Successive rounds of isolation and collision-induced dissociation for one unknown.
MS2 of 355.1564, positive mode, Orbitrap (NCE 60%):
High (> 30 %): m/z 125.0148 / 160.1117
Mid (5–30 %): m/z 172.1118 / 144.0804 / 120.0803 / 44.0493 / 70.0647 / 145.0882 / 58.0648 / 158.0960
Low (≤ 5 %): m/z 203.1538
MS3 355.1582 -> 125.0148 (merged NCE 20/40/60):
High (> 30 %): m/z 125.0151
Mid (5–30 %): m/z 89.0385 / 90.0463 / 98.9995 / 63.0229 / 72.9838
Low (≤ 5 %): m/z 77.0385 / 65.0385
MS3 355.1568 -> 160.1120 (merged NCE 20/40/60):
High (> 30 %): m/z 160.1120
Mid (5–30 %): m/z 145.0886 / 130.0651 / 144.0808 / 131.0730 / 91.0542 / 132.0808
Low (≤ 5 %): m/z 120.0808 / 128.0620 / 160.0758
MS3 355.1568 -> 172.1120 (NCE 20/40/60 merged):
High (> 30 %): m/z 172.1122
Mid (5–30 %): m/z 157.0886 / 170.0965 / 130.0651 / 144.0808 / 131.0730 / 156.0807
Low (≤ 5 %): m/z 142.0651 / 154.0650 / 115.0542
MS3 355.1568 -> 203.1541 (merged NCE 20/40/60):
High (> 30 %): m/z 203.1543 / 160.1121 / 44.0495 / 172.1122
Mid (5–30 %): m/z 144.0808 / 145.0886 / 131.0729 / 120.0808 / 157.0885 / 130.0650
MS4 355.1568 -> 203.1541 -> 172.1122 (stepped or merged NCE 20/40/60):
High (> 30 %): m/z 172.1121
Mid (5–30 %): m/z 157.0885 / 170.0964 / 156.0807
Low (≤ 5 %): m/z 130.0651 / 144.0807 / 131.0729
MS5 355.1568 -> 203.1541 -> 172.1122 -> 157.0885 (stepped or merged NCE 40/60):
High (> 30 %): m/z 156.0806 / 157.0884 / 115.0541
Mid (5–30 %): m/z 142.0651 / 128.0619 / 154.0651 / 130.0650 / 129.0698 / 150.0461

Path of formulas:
C21H24ClN2O+ -(C14H18N2O)-> C7H6Cl+
C21H24ClN2O+ -(C10H10ClNO)-> C11H14N+
C21H24ClN2O+ -(C9H10ClNO)-> C12H14N+
C21H24ClN2O+ -(C8H5ClO)-> C13H19N2+ -(CH5N)-> C12H14N+ -(CH3)-> C11H11N+
1. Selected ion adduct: [M+H]+
2. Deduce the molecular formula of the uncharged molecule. C21H23ClN2O
3. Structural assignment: Cc1ccc2c(c1)C1CN(C)CCC1N2C(=O)Cc1ccc(Cl)cc1
